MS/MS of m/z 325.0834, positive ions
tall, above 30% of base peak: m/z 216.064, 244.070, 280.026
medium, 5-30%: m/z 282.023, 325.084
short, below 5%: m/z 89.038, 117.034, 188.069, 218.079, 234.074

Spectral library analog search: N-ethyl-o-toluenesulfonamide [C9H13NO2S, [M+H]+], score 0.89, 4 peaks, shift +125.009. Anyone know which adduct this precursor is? [M+H]+. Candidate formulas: C20H11F3O (-0.2 ppm), C12H15F3N2O3S (+1.8 ppm), C12H10F2N6O3 (-6.5 ppm), C18H13FN2OS (+8.8 ppm); 86 CHNOPSFCl formulas within 10 ppm. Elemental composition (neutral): C12H15F3N2O3S. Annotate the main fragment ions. 280.026 C10H9F3NO3S+; 216.064 C10H9F3NO+; 188.069 C9H9F3N+. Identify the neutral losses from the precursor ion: C2H7N (dimethylamine or ethylamine) to 280.026. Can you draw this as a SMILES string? CCNS(=O)(=O)c1ccc(CC(=O)NCC(F)(F)F)cc1. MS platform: Bruker timsTOF Pro 2. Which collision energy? 20 eV. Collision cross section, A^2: 173.5.
